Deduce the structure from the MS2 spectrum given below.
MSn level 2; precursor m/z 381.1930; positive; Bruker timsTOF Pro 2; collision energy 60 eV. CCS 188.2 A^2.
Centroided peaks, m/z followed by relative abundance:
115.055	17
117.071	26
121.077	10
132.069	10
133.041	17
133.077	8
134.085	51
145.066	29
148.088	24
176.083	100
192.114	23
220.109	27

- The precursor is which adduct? [M+H]+
- What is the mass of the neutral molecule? 380.1848
- What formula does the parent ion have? C21H25N4O3+
- For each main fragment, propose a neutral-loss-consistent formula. 220.109 C11H14N3O2+; 176.083 C9H10N3O+; 145.066 C10H9O+; 134.085 C8H10N2+; 117.071 C9H9+
- Identify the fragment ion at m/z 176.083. C9H10N3O+
- Which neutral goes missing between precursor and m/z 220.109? C10H11NO
- So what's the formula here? C21H24N4O3
- How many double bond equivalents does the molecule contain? 12
- functional_groups: urea, benzene ring, pyridine, morpholine, furan
- What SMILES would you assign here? CC(NC(=O)NCc1ccnc(N2CCOCC2)c1)c1cc2ccccc2o1
